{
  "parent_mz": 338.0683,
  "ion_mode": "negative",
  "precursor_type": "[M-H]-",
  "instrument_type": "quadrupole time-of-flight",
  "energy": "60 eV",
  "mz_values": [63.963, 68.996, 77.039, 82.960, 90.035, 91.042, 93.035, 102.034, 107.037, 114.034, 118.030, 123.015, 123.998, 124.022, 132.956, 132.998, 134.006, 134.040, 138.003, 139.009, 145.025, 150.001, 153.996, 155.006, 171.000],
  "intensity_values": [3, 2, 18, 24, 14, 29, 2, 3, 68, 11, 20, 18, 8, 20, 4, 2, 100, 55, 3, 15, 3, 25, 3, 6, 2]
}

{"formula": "C13H16F3NO4S", "precursor_ion": "C13H15F3NO4S-", "fragments": "153.996 C6H4NO2S-, 134.006 C7H4NS-, 132.956 CF3O2S-, 123.015 C6H5NS-, 114.034 C8H4N-, 91.042 C6H5N-, 90.035 C6H4N-, 77.039 C6H5-", "rdbe": "5", "groups": "sulfone, alcohol, aniline nitrogen, benzene ring, trifluoromethyl", "smiles": "O=S(=O)(c1ccccc1NCC1(O)CCOCC1)C(F)(F)F"}
